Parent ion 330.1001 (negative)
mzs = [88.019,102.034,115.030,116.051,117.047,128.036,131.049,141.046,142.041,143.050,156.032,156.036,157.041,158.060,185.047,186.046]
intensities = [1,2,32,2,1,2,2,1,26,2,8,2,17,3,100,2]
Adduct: [M-H]-
Neutral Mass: 331.1069
Formula: C18H13N5O2
Smiles: O=C(Nc1cccc(-c2nnc[nH]2)c1)c1cc(-c2ccccc2)no1
Instrument: Bruker timsTOF Pro 2
Collision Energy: 60 eV
Ccs: 184.3
